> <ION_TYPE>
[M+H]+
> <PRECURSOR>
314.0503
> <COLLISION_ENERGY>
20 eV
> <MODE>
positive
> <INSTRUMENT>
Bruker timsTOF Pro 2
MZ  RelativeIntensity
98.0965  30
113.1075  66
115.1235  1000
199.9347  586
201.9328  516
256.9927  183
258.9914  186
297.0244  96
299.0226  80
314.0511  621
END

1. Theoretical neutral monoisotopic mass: 313.0426
2. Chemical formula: C12H16BrN3O2
3. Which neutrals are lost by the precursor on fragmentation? H3N (ammonia) to 297.0244
4. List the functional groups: amide; secondary amine; pyridine; piperazine; aryl bromide
5. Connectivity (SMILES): CC1CN(C(=O)c2c[nH]c(=O)c(Br)c2)CC(C)N1
